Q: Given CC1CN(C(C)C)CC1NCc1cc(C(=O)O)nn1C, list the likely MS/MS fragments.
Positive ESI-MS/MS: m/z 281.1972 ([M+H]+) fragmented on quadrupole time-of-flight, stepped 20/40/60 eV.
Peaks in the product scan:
M/Z, Abund, assignment
82.0661, 3, C5H8N+
84.0813, 28, C5H10N+
97.0292, 3, 
111.0319, 4, 
126.1287, 22, C8H16N+
127.1245, 10, C7H15N2+
139.0509, 53, C6H7N2O2+
141.1395, 5, C8H17N2+
237.2086, 5, C13H25N4+
239.1511, 4, C11H19N4O2+
281.1983, 100, C14H25N4O2+
Collision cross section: 162.7
